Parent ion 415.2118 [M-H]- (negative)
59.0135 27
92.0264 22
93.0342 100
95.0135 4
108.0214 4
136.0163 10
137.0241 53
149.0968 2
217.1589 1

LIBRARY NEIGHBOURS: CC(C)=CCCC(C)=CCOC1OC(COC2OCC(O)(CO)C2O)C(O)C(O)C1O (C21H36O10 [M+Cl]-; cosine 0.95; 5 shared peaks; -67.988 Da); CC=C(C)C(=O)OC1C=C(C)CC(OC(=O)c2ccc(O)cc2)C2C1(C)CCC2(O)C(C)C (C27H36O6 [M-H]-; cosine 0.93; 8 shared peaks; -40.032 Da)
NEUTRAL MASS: 416.2199
FORMULA: C24H32O6
PRECURSOR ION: C24H31O6-
CLASS: Prenol lipids / Sesquiterpenoids
SMILES: CC(=O)OC1CC(O)(C(C)C)C2C(OC(=O)c3ccc(O)cc3)CC(C)=CCC12C
NAME: 8-Daucene-2,4,6-triol, O-(4-Hydroxybenzoyl), 2-Ac
MAIN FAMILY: Apiaceae
INSTRUMENT: Orbitrap ID-X
COLLISION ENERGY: 60% (normalized)
